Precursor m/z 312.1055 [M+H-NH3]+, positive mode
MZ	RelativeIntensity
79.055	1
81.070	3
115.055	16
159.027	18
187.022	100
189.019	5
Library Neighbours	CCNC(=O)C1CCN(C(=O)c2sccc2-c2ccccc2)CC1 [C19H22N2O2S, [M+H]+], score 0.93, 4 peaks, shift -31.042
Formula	C18H20N2O2S
Rdbe	10
Smiles	c1ccccc1-c1ccsc1C(=O)NCC1(C(N)=O)CCCC1
Instrument	Bruker timsTOF Pro 2
Collision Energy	40 eV
Ccs	169.6
